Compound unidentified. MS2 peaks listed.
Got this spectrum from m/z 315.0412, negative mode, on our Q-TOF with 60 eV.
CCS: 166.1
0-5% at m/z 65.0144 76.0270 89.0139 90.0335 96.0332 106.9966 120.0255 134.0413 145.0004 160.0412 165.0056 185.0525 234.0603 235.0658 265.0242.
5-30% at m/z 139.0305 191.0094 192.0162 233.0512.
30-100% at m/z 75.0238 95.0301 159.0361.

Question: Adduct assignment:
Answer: [M-H]-
Question: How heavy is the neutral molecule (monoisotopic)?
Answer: 316.0482
Question: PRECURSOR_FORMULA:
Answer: C16H9F2N2OS-
Question: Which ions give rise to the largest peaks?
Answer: 95.0301 C6H4F-; 75.0238 C6H3-
Question: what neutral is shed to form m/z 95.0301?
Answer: C10H5FN2OS
Question: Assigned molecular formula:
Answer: C16H10F2N2OS
Question: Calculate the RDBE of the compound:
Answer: 12
Question: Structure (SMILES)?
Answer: O=C(Nc1scnc1-c1ccc(F)cc1)c1ccccc1F
